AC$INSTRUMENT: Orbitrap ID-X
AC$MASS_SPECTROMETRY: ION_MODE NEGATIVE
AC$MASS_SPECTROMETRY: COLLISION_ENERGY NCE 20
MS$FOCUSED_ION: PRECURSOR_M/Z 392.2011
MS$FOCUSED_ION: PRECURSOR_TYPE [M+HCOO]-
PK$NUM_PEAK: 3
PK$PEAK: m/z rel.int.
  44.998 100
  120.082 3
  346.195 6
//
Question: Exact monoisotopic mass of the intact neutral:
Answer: 347.2031
Question: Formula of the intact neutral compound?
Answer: C19H29N3OS
Question: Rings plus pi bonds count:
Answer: 7
Question: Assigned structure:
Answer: Cc1ccc(NC(=O)NCC2CCN(C3CCSC3)CC2)cc1C
